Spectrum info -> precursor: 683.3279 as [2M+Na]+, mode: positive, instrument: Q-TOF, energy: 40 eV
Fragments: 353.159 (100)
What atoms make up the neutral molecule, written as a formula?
C17H22N4O3
What's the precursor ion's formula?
C34H44N8NaO6+
